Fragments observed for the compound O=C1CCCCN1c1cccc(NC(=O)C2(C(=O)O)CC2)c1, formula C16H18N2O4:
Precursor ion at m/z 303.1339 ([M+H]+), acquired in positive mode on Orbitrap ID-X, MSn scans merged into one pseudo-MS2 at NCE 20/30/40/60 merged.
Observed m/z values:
30-100%:
191.1179
5-30%:
55.0542; 82.0650; 92.0494; 147.0916; 267.1129; 285.1235; 303.1338
